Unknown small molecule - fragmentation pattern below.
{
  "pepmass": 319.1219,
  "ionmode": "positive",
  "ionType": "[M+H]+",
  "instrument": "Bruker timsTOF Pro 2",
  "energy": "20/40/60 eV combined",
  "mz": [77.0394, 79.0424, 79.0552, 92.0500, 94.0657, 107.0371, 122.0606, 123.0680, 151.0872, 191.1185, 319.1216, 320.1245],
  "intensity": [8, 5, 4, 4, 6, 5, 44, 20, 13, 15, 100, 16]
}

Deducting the [M+H]+ adduct from the precursor gives 319.1219 - 1.0073 = 318.1146 Da.
Taking C17H19ClN2O2 from the 59 candidates at 10 ppm (+3.5 ppm error, RDBE 9).
How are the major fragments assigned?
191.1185 C11H15N2O+, loss of C6H5ClO
151.0872 C8H11N2O+, loss of C9H9ClO
122.0606 C7H8NO+, loss of C10H12ClNO
94.0657 C6H8N+, loss of C11H12ClNO2
77.0394 C6H5+, loss of C11H15ClN2O2; phenyl
Pieces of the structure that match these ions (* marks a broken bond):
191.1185 *C1CCN(Cc2cccc(OC)n2)C1
122.0606 *Cc1cccc(OC)n1
94.0657 *Cc1cccc(*)n1
77.0394 *c1ccccc1*
Name: 2-{[3-(2-chlorophenoxy)pyrrolidin-1-yl]methyl}-6-methoxypyridine; Formula: C17H19ClN2O2; SMILES: COc1cccc(CN2CCC(Oc3ccccc3Cl)C2)n1
